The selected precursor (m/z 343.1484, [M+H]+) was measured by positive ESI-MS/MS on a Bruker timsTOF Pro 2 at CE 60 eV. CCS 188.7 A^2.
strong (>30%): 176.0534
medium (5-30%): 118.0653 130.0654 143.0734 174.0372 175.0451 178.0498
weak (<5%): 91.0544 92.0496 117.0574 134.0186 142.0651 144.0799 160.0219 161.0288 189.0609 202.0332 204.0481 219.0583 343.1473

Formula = C19H22N2O2S
Smiles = Cc1cnccc1-c1ccc(C(=O)N2CCCC3(CCOC3)C2)s1
